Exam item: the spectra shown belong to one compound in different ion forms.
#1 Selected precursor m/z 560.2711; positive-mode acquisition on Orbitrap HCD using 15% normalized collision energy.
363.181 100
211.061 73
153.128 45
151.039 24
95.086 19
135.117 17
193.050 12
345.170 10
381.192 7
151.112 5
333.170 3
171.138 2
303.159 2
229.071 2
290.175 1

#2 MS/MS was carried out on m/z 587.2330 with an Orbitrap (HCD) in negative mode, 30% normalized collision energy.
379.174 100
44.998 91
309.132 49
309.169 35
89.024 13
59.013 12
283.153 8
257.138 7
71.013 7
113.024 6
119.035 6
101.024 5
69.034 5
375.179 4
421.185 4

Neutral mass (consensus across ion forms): 542.2373 from 560.2711 as [M+NH4]+, 542.2348 from 587.2330 as [M+HCOO]-
Give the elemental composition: C26H38O12. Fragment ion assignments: from the [M+NH4]+ precursor, 363.181 C20H27O6+; 345.170 C20H25O5+; 211.061 C10H11O5+; 193.050 C10H9O4+; 151.039 C8H7O3+. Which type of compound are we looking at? Carbohydrates and carbohydrate conjugates. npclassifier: Terpenoids; Monoterpenoids. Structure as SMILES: CC=C1C(OC2OC(CO)C(O)C(O)C2O)OC=C2C(=O)OC3CC(C(C)CO)C(COC(=O)CC21)C3C. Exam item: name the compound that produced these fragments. Jasminin.
